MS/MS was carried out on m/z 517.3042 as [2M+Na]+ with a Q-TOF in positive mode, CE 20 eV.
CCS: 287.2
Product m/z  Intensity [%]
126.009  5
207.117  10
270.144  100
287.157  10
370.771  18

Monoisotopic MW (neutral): 247.1572
What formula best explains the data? C15H21NO2
Write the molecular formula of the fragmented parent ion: C30H42N2NaO4+
Give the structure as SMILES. Cc1ccc(C(N)=O)cc1OCCC1CCCC1
